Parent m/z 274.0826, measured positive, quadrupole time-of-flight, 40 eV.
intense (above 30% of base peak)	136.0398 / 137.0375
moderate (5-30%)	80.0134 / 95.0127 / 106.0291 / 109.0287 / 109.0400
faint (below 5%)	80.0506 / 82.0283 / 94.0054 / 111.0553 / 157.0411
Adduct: [M+H]+
Neutral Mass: 273.0750
Precursor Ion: C13H12N3O4+
Fragments: 136.0398 C7H6NO2+, 109.0400 C5H5N2O+, 109.0287 C6H5O2+
Formula: C13H11N3O4
Rdbe: 10
Groups: amide; benzene ring
Smiles: C(=O)(Nc1ccc2c(c1)OCO2)c1ccc(=O)n(C)n1
